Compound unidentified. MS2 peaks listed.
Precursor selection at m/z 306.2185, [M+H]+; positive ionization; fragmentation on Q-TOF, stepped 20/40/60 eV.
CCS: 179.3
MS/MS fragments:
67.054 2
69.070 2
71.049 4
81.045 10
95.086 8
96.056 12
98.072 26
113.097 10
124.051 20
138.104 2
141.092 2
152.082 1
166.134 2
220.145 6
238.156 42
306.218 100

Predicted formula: C17H27N3O2
Molecular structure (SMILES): CCC1OCCCC1C(=O)Nc1cnn(C2CCCC2)c1C
Putative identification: N-(1-cyclopentyl-5-methyl-1H-pyrazol-4-yl)-2-ethyloxane-3-carboxamide
